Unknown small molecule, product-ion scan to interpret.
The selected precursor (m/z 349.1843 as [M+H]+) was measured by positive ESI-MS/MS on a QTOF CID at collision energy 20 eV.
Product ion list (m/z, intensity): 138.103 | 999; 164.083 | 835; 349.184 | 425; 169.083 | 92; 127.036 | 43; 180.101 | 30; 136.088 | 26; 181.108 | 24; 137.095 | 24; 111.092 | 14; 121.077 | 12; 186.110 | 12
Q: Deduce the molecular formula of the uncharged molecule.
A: C18H22F2N4O
Q: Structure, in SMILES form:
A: Cc1cc(CNC(=O)NC(c2ccc(F)cc2F)C(C)C)nc(C)n1
